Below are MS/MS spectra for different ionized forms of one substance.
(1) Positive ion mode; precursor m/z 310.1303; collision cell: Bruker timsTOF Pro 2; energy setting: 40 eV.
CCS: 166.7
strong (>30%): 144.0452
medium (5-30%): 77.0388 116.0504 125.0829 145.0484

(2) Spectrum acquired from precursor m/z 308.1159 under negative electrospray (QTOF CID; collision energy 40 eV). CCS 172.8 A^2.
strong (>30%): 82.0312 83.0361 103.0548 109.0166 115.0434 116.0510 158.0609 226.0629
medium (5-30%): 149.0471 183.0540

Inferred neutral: 309.1230 from 310.1303 as [M+H]+, 309.1232 from 308.1159 as [M-H]-
1. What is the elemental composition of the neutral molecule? C16H15N5O2
2. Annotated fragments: from the [M-H]- precursor, 158.0609 C10H8NO-; 116.0510 C8H6N-; 115.0434 C8H5N-; 83.0361 C2H3N4-; 82.0312 C4H4NO-
3. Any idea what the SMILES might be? c1(-c2noc(C)c2C(=O)Nc2nncn2C2CC2)ccccc1
